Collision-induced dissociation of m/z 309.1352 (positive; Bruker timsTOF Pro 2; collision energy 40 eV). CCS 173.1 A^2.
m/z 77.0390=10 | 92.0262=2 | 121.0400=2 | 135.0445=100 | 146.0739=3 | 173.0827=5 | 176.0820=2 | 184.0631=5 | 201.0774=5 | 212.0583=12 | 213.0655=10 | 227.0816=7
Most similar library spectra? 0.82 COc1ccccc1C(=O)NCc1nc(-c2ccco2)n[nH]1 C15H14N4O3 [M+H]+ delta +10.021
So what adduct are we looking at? [M+H]+
Which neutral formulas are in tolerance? C9H18ClFN8O (+1.0 ppm), C17H16N4O2 (+1.9 ppm), C10H21FN6S2 (+8.5 ppm); 37 CHNOPSFCl formulas within 10 ppm
Neutral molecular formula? C17H16N4O2
Formula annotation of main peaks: 213.0655 C12H9N2O2+; 212.0583 C12H8N2O2+; 135.0445 C8H7O2+
Neutral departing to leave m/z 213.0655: C5H8N2
Predicted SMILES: c1c(C)cnn1-c1ccncc1NC(=O)c1ccccc1OC
